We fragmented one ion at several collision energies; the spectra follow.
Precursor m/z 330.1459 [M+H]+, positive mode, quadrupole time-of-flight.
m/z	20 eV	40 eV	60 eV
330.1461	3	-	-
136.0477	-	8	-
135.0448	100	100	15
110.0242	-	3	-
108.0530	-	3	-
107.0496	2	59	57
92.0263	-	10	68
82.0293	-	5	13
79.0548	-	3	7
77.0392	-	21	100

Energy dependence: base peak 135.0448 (C8H7O2+) at low CE -> 77.0392 (C6H5+) at high CE.
Q: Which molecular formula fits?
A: C17H19N3O4
Q: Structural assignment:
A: COc1cccc(C(=O)N2CCN(C(=O)c3conc3C)CC2)c1
Q: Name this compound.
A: 1-(3-methoxybenzoyl)-4-(3-methyl-1,2-oxazole-4-carbonyl)piperazine
